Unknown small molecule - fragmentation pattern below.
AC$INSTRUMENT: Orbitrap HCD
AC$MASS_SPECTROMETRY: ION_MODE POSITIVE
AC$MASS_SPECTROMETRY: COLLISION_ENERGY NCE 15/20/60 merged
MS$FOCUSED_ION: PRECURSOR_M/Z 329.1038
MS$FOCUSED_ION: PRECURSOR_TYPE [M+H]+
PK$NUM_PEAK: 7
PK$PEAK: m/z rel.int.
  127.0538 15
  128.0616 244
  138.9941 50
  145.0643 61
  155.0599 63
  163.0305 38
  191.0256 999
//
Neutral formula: C18H17ClN2O2. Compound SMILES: Clc1ccc(-c2ccc(CNCCOc3ccccn3)o2)cc1.
